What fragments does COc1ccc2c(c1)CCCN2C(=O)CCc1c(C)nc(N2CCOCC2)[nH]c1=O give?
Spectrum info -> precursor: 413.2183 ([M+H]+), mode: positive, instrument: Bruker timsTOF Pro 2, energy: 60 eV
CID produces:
strong (>30%): 208.1086 [C10H14N3O2+]
medium (5-30%): 164.0822 [C8H10N3O+] 96.0448 [C5H6NO+]
weak (<5%): 222.1240 [C11H16N3O2+] 178.0981 [C9H12N3O+] 110.0605 [C6H8NO+]
Collision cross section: 210.0
